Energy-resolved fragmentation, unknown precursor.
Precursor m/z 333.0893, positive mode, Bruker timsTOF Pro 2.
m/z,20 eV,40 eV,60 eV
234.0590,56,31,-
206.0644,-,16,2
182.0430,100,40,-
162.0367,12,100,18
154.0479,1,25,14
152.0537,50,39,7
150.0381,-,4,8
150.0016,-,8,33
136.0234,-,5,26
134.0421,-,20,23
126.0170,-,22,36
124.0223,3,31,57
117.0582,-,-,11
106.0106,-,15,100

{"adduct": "[M+H]+", "fragments": "234.0590 C12H12NO2S+; 162.0367 C9H8NS+; 154.0479 C5H7F3NO+; 134.0421 C5H6F2NO+; 126.0170 C3H3F3NO+; 117.0582 C5H8FNO+; 106.0106 C3H2F2NO+", "formula": "C14H15F3N2O2S", "name": "4-(3,4-dihydro-2H-1,4-benzothiazin-4-yl)-4-oxo-N-(2,2,2-trifluoroethyl)butanamide", "smiles": "O=C(CCC(=O)N1CCSc2ccccc21)NCC(F)(F)F"}
